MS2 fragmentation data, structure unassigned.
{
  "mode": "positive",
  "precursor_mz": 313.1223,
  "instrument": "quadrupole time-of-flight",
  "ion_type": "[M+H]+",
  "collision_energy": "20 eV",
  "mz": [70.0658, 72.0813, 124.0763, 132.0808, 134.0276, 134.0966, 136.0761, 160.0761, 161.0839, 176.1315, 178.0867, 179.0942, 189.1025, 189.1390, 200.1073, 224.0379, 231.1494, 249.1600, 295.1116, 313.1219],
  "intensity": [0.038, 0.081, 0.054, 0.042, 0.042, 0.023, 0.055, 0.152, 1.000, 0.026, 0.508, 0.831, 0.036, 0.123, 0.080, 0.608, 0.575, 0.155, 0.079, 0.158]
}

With [M+H]+ as the ion type, we get M = 313.1223 - 1.0073 = 312.1150.
Note: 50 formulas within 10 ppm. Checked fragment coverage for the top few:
C14H18ClFN4O -0.9 ppm, 82%
C14H20N2O4S +2.1 ppm, 99%
C8H21N6O3PS +5.4 ppm, 99%
Candidate C14H20N2O4S preferred (+2.1 ppm, RDBE 6); candidates such as C8H21N6O3PS achieve the same coverage only with more heteroatom kinds.
Reading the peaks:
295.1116 C14H19N2O3S+, loss of water (H2O)
224.0379 C10H10NO3S+, loss of C4H11NO
179.0942 C10H13NO2+, loss of C4H8NO2S
178.0867 C10H12NO2+, loss of C4H9NO2S
161.0839 C10H11NO+, loss of C4H10NO3S
160.0761 C10H10NO+, loss of C4H11NO3S
72.0813 C4H10N+, loss of C10H11NO4S
Substructure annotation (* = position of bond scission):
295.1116 *C(=O)CCc1cccc(N(C)S(=O)(=O)N2CCCC2)c1
224.0379 *C(=O)CCc1cccc(N(C)S(*)(=O)=O)c1
179.0942 *N(C)c1cccc(CCC(=O)O)c1
178.0867 *N(C)c1cccc(CCC(=O)O)c1
The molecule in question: 3-{3-[methyl(pyrrolidine-1-sulfonyl)amino]phenyl}propanoic acid (C14H20N2O4S), SMILES N1(S(=O)(=O)N(C)c2cccc(CCC(=O)O)c2)CCCC1.
